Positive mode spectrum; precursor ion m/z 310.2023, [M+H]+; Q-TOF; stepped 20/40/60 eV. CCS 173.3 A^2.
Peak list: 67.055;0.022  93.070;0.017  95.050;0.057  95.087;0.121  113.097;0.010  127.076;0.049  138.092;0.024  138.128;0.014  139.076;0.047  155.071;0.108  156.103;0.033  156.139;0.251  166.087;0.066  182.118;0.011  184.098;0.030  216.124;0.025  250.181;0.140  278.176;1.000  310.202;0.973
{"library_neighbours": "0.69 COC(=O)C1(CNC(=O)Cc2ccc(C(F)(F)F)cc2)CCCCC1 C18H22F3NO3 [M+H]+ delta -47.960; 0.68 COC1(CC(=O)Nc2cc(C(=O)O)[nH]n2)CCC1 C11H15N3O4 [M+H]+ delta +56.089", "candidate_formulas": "C14H28FNO5 (-0.4 ppm), C17H27NO4 (+3.3 ppm), C17H28ClN3 (-7.0 ppm), C18H28FNS (+7.7 ppm); 14 CHNOPSFCl formulas within 10 ppm", "formula": "C17H27NO4", "fragments": "278.176 C16H24NO3+, 250.181 C15H24NO2+, 156.139 C9H18NO+", "neutral_losses": "CH4O (methanol) to 278.176", "smiles": "COC(=O)C1CCC(C(=O)N2CCOC3(CCCCC3)C2)C1"}
